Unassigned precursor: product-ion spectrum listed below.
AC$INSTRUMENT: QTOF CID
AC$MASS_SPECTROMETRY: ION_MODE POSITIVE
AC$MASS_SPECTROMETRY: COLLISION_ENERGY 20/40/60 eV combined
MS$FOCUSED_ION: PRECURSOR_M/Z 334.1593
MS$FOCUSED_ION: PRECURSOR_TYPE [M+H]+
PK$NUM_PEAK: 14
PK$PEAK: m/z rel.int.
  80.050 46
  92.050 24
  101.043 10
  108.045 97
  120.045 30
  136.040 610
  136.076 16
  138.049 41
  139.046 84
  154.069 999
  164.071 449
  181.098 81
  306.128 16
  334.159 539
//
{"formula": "C17H23N3O2S", "smiles": "CCOc1nc(C)ccc1C(=O)NCCc1nc(CC)c(C)s1"}
